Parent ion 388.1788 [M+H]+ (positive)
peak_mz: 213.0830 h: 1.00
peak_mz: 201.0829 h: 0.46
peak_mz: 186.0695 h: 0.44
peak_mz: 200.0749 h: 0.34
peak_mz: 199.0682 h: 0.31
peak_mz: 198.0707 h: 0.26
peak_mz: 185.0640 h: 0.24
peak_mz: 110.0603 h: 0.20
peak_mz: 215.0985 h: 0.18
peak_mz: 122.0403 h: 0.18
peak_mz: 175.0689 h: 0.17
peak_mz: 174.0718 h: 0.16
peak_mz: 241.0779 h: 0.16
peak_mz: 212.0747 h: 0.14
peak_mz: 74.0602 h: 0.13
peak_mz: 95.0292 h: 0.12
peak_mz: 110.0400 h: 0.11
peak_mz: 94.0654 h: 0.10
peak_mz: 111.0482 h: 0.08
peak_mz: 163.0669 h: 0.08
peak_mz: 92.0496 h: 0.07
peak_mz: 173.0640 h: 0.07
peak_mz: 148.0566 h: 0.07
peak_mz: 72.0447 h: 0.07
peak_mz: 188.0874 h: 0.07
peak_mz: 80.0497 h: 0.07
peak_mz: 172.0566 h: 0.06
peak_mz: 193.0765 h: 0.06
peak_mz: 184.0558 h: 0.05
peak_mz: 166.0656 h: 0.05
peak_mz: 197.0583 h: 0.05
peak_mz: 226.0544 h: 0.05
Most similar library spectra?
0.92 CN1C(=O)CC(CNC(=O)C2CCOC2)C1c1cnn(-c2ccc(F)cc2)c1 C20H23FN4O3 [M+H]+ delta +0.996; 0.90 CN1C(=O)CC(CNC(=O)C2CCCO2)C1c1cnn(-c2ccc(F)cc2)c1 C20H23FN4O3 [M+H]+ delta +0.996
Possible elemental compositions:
C18H29NO6S (-0.1 ppm), C19H22FN5O3 (+2.2 ppm), C11H26FN7O5S (+3.9 ppm), C15H33NO6S2 (-8.8 ppm), C18H27ClF5N (-9.5 ppm); 79 CHNOPSFCl formulas within 10 ppm
Which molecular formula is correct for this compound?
C19H22FN5O3
Suggested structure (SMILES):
CN1C(=O)CC(CNC(=O)N2CCCO2)C1c1cnn(-c2ccc(F)cc2)c1
Instrument:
Bruker timsTOF Pro 2
Collision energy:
60 eV
CCS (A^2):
198.2
